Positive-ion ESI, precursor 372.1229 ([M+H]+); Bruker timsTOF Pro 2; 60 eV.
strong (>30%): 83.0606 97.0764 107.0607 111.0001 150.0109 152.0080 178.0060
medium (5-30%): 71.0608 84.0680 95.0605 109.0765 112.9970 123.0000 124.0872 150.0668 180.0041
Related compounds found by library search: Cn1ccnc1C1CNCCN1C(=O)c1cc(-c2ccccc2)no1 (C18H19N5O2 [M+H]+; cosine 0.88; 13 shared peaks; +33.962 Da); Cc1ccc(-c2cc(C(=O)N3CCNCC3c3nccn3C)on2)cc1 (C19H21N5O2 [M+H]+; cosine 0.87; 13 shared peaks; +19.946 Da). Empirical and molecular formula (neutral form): C18H18ClN5O2. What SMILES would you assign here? Cn1ccnc1C1CNCCN1C(=O)c1cc(-c2cccc(Cl)c2)no1.
